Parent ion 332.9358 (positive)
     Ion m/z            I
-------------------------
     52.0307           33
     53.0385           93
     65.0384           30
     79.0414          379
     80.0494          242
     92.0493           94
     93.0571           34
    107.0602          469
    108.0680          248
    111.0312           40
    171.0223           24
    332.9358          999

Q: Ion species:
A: [M+H]+
Q: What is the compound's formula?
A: C10H9BrN2O2S2
Q: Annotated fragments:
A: 108.0680 C6H8N2+, 107.0602 C6H7N2+, 92.0493 C6H6N+, 80.0494 C5H6N+, 79.0414 C5H5N+
Q: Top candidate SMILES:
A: O=S(=O)(NCc1cccnc1)c1ccc(Br)s1
Q: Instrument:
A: Orbitrap ID-X, MSn scans merged into one pseudo-MS2
Q: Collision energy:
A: stepped or merged NCE 20/40/45/60
